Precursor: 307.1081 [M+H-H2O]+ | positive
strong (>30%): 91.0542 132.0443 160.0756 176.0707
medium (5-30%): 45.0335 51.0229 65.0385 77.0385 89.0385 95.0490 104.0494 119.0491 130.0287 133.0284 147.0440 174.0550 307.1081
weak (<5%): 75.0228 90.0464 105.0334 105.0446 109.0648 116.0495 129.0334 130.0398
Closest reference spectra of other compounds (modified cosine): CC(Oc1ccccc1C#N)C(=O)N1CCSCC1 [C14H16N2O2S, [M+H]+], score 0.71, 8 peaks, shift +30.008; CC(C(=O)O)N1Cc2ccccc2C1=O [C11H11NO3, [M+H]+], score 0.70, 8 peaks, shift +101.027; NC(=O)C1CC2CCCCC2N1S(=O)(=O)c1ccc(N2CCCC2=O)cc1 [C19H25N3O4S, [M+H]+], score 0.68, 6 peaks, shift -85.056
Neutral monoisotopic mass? 324.1110
Formula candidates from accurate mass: C18H16N2O4 (+1.2 ppm), C10H17F5N2O4 (+1.7 ppm), C7H19ClF2N6O4 (-3.2 ppm), C16H21O5P (-3.9 ppm), C12H17N6O3P (+4.4 ppm); 27 CHNOPSFCl formulas within 5 ppm
Molecular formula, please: C18H16N2O4
Which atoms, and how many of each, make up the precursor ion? C18H15N2O3+
Assign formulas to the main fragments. 176.0707 C10H10NO2+, 160.0756 C10H10NO+, 132.0443 C8H6NO+, 104.0494 C7H6N+, 91.0542 C7H7+
Give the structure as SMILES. c1cccc2c1C(=O)N(CCN1C(=O)c3ccccc3C1O)C2O
Instrument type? Orbitrap ID-X, MSn scans merged into one pseudo-MS2
Collision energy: stepped or merged NCE 20/30/40/60
